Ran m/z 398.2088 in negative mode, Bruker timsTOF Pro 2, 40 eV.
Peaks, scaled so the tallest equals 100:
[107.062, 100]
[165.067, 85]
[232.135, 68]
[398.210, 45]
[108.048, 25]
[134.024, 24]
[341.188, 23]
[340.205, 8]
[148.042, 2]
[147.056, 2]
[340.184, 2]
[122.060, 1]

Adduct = [M-H]-
Formula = C22H29N3O4
Smiles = C(Oc1cccc(NC(=O)C(C)NC(=O)C23CC4CC(CC(C4)C2)C3)c1)C(N)=O
